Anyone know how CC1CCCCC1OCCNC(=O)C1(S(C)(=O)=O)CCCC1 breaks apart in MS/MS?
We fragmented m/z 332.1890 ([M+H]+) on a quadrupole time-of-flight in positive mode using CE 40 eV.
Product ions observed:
138.0897 48 C8H12NO+
144.0428 100
151.0968 57
255.1227 9
Collision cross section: 189.6
